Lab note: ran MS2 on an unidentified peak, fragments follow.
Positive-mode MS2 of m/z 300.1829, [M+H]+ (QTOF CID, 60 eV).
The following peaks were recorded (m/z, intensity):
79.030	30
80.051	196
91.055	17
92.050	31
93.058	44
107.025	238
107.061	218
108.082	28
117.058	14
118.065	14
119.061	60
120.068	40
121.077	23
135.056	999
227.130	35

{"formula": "C16H21N5O", "smiles": "CC(C)c1ncc(CN(C)C(=O)c2cn3c(n2)CCC3)cn1"}
